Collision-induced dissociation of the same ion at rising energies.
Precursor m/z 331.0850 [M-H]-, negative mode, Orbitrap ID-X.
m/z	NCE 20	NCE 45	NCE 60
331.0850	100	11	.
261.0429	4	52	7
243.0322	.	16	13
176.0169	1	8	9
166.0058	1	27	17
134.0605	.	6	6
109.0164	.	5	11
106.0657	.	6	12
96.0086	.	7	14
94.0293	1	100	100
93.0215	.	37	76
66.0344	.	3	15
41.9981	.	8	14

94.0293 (C5H4NO-) becomes the base peak at high energy, while 331.0850 (C17H16ClN2O3-) holds that role at low energy.
Fragments: 261.0429 C13H10ClN2O2-; 243.0322 C13H8ClN2O-; 166.0058 C8H5ClNO-; 106.0657 C7H8N-; 94.0293 C5H4NO-; 66.0344 C4H4N-; 41.9981 CNO-
Formula: C17H17ClN2O3
Smiles: Cc1ccc(Cl)cc1NC(=O)c1ccnc(OC2CCOC2)c1
